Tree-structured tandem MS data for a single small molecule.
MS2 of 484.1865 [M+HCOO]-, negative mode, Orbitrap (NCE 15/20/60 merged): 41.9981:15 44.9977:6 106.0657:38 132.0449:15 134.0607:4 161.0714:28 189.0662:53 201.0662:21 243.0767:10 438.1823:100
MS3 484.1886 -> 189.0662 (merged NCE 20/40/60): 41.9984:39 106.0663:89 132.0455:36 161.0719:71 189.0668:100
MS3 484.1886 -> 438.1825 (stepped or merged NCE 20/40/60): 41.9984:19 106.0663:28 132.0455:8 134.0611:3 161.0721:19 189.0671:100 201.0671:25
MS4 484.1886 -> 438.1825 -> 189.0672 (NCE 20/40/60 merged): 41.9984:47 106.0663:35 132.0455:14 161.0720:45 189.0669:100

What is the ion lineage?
C28H26N3O5- -(C18H17NO3)-> C10H9N2O2-
C28H26N3O5- -(CH2O2)-> C27H24N3O3- -(C17H15NO)-> C10H9N2O2-
{"formula": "C27H25N3O3", "smiles": "Cc1cccc(N2C(=O)NC(CCC(=O)N3Cc4ccccc4-c4ccccc4C3)C2=O)c1"}
